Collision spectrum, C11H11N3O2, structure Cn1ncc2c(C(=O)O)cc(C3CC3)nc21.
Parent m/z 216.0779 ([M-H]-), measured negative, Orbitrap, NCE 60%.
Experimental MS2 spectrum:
peak_mz | Intensity | Annotation
--- | --- | ---
65.0142 | 4 | 
66.0346 | 6 | 
96.0453 | 7 | 
104.0378 | 100 | 
116.0253 | 28 | C6H2N3-
117.0458 | 4 | C7H5N2-
129.0331 | 4 | C7H3N3-
130.0534 | 20 | C8H6N2-
133.0280 | 4 | C6H3N3O-
133.0770 | 4 | 
143.0612 | 3 | C9H7N2-
155.0487 | 3 | C9H5N3-
156.0566 | 14 | C9H6N3-
157.0643 | 26 | C9H7N3-
160.0515 | 6 | C8H6N3O-
172.0879 | 34 | C10H10N3-
